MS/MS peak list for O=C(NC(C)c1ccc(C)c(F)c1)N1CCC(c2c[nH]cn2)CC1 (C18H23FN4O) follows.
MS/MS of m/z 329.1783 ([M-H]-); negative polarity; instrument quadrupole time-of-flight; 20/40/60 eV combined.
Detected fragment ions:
major (>30%): 150.104 [C8H12N3-] | moderate (5-30%): 148.087 [C8H10N3-] / 106.055 / 93.045 [C5H5N2-]
Ion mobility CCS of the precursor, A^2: 192.6
